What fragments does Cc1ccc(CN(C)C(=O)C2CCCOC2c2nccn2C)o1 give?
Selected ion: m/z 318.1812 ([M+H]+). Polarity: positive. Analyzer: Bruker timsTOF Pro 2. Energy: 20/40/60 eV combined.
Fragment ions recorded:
Intense [over 30%]: m/z 95.050 [C6H7O+], 193.098 [C10H13N2O2+], 224.140 [C11H18N3O2+]
Moderate [5 to 30%]: m/z 167.118 [C9H15N2O+], 318.182 [C17H24N3O3+]
Faint [up to 5%]: m/z 109.040 [C5H5N2O+], 111.044 [C6H7O2+], 120.068 [C7H8N2+], 121.077 [C7H9N2+], 122.084 [C7H10N2+], 147.093 [C9H11N2+], 149.108 [C9H13N2+]
Ion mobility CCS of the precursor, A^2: 169.7
